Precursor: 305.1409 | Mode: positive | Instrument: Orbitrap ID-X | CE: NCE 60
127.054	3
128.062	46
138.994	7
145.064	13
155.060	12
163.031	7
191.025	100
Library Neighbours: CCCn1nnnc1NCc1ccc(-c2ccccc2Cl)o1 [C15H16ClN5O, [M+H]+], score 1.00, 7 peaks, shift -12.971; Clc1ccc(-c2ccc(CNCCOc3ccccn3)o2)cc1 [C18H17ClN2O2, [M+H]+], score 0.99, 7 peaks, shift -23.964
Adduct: [M+H]+
Candidate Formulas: C17H21ClN2O (-2.0 ppm), C12H21ClF4N2 (+2.3 ppm), C10H20F4N4S (-2.8 ppm); 16 CHNOPSFCl formulas within 5 ppm
Formula: C17H21ClN2O
Precursor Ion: C17H22ClN2O+
Fragments: 191.025 C11H8ClO+; 163.031 C10H8Cl+; 145.064 C10H9O+; 128.062 C10H8+; 127.054 C10H7+
Smiles: C1CNCCC1CNCc1ccc(-c2cccc(Cl)c2)o1
Name: 1-[5-(3-chlorophenyl)furan-2-yl]-N-(piperidin-4-ylmethyl)methanamine
